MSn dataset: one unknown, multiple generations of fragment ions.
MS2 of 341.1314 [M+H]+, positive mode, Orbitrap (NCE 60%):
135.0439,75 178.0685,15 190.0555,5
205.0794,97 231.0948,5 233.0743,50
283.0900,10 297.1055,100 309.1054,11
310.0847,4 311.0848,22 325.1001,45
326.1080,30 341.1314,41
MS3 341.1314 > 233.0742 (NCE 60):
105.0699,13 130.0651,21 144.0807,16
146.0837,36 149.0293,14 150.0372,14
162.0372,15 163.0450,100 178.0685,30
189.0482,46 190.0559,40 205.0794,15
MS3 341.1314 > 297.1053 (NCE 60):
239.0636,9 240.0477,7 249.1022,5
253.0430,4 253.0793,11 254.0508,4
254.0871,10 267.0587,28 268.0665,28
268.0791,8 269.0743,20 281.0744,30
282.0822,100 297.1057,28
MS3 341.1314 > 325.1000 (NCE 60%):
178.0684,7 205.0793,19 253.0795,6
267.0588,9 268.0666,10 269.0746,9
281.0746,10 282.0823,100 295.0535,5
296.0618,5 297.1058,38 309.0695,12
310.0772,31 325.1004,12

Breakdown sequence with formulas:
C19H21N2O2S+ -(C7H8O)-> C12H13N2OS+
C19H21N2O2S+ -(C2H4O)-> C17H17N2OS+
C19H21N2O2S+ -(CH4)-> C18H17N2O2S+
Question: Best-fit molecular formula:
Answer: C19H20N2O2S
Question: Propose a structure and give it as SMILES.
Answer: CCc1c(C)nc2sc(C(=O)c3ccc(OC)cc3)c(N)c2c1C
